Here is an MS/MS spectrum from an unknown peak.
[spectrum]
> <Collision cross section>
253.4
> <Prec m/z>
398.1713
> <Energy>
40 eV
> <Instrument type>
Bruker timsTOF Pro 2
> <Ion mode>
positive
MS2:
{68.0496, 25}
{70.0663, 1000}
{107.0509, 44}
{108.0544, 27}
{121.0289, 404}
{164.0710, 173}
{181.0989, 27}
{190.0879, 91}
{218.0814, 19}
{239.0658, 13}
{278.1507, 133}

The [M+H]+ assignment implies a neutral mass of 398.1713 - 1.0073 = 397.1640 Da.
Within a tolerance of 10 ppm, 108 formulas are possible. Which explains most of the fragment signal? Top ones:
C12H25F2N9S2 -0.5 ppm, 100%
C21H23N3O5 +0.6 ppm, 100%
C14H23N9O3S -1.1 ppm, 100%
C11H21F2N9O5 +1.6 ppm, 100%
C18H24FN3O6 -2.2 ppm, 100%
Candidate C21H23N3O5 preferred (+0.6 ppm, RDBE 12); candidates such as C12H25F2N9S2 achieve the same coverage only with more heteroatom kinds.
Interpreting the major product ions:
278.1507 C14H20N3O3+, loss of C7H4O2
190.0879 C11H12NO2+, loss of C10H12N2O3
164.0710 C9H10NO2+, loss of C12H14N2O3
121.0289 C7H5O2+, loss of C14H19N3O3
107.0509 C7H7O+, loss of C14H17N3O4
70.0663 C4H8N+, loss of C17H16N2O5; pyrrolinium (proline/pyrrolidine immonium)
Answer: N-{[3-(carbamoylmethoxy)phenyl]methyl}-1-(2-hydroxybenzoyl)pyrrolidine-2-carboxamide; C21H23N3O5; NC(=O)COc1cccc(CNC(=O)C2CCCN2C(=O)c2ccccc2O)c1
